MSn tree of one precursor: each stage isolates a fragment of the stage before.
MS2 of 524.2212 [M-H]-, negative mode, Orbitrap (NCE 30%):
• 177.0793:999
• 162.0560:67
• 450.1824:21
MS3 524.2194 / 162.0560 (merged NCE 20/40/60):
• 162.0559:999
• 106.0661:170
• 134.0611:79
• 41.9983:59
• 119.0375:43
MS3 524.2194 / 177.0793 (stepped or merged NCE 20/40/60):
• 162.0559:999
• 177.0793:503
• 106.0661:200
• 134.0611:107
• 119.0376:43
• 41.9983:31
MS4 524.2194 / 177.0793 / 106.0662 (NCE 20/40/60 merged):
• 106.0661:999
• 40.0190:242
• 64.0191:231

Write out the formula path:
C31H30N3O5-, minus C22H22N2O3 gives C9H8NO2-
C31H30N3O5-, minus C21H19N2O3 gives C10H11NO2-, minus C3H3O2 gives C7H8N-
Formula: C31H31N3O5
Class: Benzodiazines
Smiles: COc1ccc(C2Nc3ccccc3C(=O)N2Cc2ccco2)cc1COc1c(C)cc(NC(C)=O)cc1C
